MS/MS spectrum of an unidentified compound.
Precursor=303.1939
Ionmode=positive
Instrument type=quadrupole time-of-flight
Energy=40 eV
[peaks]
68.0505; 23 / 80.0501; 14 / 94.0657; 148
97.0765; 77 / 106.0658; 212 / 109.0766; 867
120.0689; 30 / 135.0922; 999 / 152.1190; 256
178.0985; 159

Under [M+H]+, neutral M equals 303.1939 - 1.0073 = 302.1866 Da.
Candidates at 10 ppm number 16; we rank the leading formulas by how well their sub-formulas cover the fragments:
C15H22N6O +3.7 ppm, 99%
C12H23FN6O2 -0.1 ppm, 93%
C13H27N4O2P -1.8 ppm, 93%
C12H26N6OS -7.5 ppm, 93%
Scoring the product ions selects C15H22N6O (mass error +3.7 ppm, RDBE 8).
Fragment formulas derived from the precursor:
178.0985 C9H12N3O+, loss of C6H11N3
152.1190 C8H14N3+, loss of C7H9N3O
135.0922 C8H11N2+, loss of C7H12N4O
120.0689 C7H8N2+, loss of C8H15N4O
109.0766 C6H9N2+, loss of C9H14N4O
106.0658 C7H8N+, loss of C8H15N5O
97.0765 C5H9N2+, loss of C10H14N4O
94.0657 C6H8N+, loss of C9H15N5O
Here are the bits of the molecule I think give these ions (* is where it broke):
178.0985 *C(=O)NCc1cccc(N(C)C)n1
152.1190 *NCc1cccc(N(C)C)n1
135.0922 *Cc1cccc(N(C)C)n1
120.0689 *c1cccc(N(C)C)n1
Verdict: 3-[(3,5-dimethyl-1H-pyrazol-4-yl)methyl]-1-{[6-(dimethylamino)pyridin-2-yl]methyl}urea, formula C15H22N6O, SMILES Cc1n[nH]c(C)c1CNC(=O)NCc1cccc(N(C)C)n1.
